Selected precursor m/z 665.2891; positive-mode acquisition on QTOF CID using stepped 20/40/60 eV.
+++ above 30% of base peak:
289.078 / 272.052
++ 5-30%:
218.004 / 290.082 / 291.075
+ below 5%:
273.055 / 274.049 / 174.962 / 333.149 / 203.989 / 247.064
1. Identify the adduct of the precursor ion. [2M+H]+
2. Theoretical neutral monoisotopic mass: 332.1404
3. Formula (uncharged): C17H21ClN4O
